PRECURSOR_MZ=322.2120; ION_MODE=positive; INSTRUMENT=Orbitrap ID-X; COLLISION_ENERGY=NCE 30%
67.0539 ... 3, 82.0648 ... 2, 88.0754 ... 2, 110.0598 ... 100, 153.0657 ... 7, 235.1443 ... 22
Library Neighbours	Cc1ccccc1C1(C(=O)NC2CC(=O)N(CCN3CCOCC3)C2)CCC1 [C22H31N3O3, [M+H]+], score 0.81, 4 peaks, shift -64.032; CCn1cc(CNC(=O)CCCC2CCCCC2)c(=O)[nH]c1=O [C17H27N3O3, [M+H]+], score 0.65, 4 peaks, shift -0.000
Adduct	[M+H]+
Formula	C17H27N3O3
Fragments	235.1443 C13H19N2O2+, 153.0657 C7H9N2O2+, 110.0598 C6H8NO+
Smiles	O=C(NCC(c1ccco1)N1CCOCC1)NC1CCCCC1
